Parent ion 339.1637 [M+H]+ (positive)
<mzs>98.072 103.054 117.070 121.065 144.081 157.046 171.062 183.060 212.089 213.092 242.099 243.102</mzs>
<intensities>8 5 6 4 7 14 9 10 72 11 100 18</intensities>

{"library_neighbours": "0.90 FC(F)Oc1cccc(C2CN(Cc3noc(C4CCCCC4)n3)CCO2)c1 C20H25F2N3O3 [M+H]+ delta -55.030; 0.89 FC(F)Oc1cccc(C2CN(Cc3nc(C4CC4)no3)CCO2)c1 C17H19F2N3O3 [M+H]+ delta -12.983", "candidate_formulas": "C15H27FO5S (+0.3 ppm), C16H20F2N4O2 (+2.9 ppm), C15H28ClFN2OS (-9.1 ppm); 43 CHNOPSFCl formulas within 10 ppm", "formula": "C16H20F2N4O2", "smiles": "Cc1nnc(CN2CCOC(c3cccc(OC(F)F)c3)C2)n1C", "instrument": "Bruker timsTOF Pro 2", "collision_energy": "40 eV", "ccs": "170.2"}
